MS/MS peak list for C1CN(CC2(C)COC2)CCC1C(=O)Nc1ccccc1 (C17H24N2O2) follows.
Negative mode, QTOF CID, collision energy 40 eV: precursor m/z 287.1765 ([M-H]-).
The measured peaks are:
abundant: m/z 287.178 257.165 92.051
less abundant: m/z 257.175 118.032
Collision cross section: 179.7
